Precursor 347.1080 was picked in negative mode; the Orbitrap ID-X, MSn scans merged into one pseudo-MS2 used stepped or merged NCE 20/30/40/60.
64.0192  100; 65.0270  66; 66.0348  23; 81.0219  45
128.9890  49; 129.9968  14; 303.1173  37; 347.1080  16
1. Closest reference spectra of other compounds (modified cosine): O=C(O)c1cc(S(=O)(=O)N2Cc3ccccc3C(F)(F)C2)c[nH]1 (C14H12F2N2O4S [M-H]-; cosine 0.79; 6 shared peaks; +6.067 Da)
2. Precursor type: [M-H]-
3. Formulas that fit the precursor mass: C13H23ClF2O6 (+0.4 ppm), C10H17F5N6S (-0.8 ppm), C17H26ClFS2 (+1.2 ppm), C15H25O5PS (-2.2 ppm), C17H20N2O4S (+2.6 ppm); 47 CHNOPSFCl formulas within 5 ppm
4. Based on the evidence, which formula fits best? C17H20N2O4S
5. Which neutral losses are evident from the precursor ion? CO2 (carbon dioxide) to 303.1173
6. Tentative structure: c1[nH]c(C(=O)O)cc1S(=O)(=O)N(Cc1ccccc1)C(C)C1CC1
